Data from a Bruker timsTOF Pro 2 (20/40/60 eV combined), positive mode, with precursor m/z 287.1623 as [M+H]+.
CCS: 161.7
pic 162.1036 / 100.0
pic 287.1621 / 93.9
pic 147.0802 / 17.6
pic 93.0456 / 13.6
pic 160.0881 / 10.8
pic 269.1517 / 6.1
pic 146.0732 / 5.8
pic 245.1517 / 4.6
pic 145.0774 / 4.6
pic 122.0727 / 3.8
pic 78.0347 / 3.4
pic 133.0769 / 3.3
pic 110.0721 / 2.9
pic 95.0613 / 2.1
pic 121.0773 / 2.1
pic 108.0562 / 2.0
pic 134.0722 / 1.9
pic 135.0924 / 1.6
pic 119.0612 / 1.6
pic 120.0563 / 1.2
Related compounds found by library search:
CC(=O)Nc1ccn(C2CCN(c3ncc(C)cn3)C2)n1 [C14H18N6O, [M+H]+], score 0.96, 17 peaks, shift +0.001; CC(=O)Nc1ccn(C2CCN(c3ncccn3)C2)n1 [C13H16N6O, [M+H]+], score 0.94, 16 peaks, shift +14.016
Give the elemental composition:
C14H18N6O
Annotated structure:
CC(=O)Nc1ccn(C2CCN(c3nccc(C)n3)C2)n1
